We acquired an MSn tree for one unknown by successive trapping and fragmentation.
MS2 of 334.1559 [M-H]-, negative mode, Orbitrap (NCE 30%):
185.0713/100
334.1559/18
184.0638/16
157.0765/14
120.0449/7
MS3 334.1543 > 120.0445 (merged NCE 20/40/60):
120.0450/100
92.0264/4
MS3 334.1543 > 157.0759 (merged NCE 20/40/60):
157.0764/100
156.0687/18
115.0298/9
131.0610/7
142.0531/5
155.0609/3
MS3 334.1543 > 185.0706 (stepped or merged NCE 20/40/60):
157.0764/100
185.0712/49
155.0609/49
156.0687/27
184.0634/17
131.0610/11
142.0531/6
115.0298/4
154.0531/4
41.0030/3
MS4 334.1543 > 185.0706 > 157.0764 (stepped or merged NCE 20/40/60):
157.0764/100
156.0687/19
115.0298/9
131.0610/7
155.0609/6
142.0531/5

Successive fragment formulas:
C20H20N3O2- -(C13H14N2O)-> C7H6NO-
C20H20N3O2- -(C10H11NO2)-> C10H9N2-
C20H20N3O2- -(C9H11NO)-> C11H9N2O- -(CO)-> C10H9N2-
Formula: C20H21N3O2
Smiles: Cc1ccc2nc(C3CC(=O)N(c4ccc(OCC)cc4)C3)[nH]c2c1
